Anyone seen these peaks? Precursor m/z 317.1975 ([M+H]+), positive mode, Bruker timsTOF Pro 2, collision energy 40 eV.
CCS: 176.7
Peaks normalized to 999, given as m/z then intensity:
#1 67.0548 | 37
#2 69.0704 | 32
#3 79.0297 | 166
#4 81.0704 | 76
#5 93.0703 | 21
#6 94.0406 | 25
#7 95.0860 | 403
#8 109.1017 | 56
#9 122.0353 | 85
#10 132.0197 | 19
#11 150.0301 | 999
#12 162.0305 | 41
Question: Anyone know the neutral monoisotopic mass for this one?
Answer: 316.1899
Question: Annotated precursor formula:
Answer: C17H25N4O2+
Question: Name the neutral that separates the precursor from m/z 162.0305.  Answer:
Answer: C10H21N
Question: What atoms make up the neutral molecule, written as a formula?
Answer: C17H24N4O2
Question: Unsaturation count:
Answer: 8
Question: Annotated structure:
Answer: CC(C)C1N(C(=O)c2nccnc2C(N)=O)CC12CCCCC2
